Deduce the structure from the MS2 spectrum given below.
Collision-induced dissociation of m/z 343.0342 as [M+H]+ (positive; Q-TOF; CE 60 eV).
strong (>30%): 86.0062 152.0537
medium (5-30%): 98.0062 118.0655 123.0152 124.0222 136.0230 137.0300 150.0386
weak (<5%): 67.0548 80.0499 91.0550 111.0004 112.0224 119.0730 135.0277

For [M+H]+ the neutral molecule weighs 343.0342 - 1.0073 = 342.0269.
formula_candidates=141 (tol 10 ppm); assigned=C14H15ClN2O2S2; error=+1.7 ppm; rdbe=8
Fragment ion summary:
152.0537 C8H10NS+, loss of C6H6ClNO2S
150.0386 C8H8NS+, loss of C6H8ClNO2S
137.0300 C7H7NS+, loss of C7H9ClNO2S
124.0222 C6H6NS+, loss of C8H10ClNO2S
123.0152 C6H5NS+, loss of C8H11ClNO2S
98.0062 C4H4NS+, loss of C10H12ClNO2S
86.0062 C3H4NS+, loss of C11H12ClNO2S
So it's O=S(=O)(NC1(c2nccs2)CCCC1)c1ccc(Cl)cc1, which fits C14H15ClN2O2S2.
